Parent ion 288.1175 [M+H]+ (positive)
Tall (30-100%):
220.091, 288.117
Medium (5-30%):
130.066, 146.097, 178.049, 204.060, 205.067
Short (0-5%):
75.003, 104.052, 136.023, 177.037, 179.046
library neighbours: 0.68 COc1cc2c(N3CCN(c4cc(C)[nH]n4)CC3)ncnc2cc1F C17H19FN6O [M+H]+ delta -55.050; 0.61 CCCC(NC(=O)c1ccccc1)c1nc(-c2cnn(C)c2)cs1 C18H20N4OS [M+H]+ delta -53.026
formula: C15H17N3OS
fragments: 220.091 C11H14N3S+, 204.060 C10H10N3S+
name: N-{5-[4-(propan-2-yl)phenyl]-1,3,4-thiadiazol-2-yl}cyclopropanecarboxamide
smiles: s1c(NC(=O)C2CC2)nnc1-c1ccc(C(C)C)cc1
instrument: Bruker timsTOF Pro 2
collision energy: stepped 20/40/60 eV
ccs: 171.9
